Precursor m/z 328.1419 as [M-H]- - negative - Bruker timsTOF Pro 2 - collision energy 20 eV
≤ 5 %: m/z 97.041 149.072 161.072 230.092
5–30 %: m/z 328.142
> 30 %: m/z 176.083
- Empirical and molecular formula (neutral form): C16H19N5O3
- Fragment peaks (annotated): 176.083 C9H10N3O-; 161.072 C9H9N2O-
- Resolved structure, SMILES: C(=O)(CCn1nc(CC)c(CC)c(C#N)c1=O)Nc1cc(C)on1
